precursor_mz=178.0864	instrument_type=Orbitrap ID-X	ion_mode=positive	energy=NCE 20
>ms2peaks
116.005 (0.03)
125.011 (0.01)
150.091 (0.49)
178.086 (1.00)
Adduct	[M+H]+
Neutral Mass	177.0790
Formula	C10H11NO2
Precursor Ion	C10H12NO2+
Fragments	150.091 C9H12NO+
Groups	carboxylic acid; pyridine
Smiles	O=C(O)c1cc2c(cn1)CCCC2
Name	5,6,7,8-tetrahydroisoquinoline-3-carboxylic acid
